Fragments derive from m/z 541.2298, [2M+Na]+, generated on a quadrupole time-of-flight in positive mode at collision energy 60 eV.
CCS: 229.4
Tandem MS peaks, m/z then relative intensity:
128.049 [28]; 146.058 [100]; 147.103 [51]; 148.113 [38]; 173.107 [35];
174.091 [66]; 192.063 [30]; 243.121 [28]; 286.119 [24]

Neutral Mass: 259.1208
Formula: C15H17NO3
Fragments: 192.063 C8H11NNaO3+; 174.091 C11H12NO+; 148.113 C10H14N+; 146.058 C7H9NNaO+; 128.049 C9H6N+
Smiles: C=C(C)CCOC(=O)C1CC(=O)Nc2ccccc21
